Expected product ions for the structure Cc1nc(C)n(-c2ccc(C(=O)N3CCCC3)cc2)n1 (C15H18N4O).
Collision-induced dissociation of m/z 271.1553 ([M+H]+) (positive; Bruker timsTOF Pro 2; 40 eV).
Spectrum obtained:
98.0611 (48), 131.0499 (52), 131.0614 (92), 159.0568 (141), 173.0959 (400), 202.0985 (197), 243.1246 (110), 271.1561 (999)
